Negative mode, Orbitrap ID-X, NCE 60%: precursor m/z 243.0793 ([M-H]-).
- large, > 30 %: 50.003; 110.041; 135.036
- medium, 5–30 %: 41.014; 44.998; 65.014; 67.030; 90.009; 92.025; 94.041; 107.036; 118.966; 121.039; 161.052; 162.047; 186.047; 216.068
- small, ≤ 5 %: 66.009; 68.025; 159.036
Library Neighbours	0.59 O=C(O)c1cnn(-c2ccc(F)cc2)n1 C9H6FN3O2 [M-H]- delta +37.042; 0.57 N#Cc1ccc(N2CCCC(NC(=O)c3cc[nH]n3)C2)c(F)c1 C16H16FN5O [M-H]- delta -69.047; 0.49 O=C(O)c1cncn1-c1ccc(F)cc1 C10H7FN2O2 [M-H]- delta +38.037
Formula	C11H9FN6
Fragments	110.041 C6H5FN-
Class	Pyrazolopyrimidines / Pyrazolo3,4-dpyrimidines
Groups	aniline nitrogen; benzene ring; pyrazole; pyrimidine; aryl fluoride
Smiles	Nc1ncnc2n[nH]c(Nc3ccc(F)cc3)c12
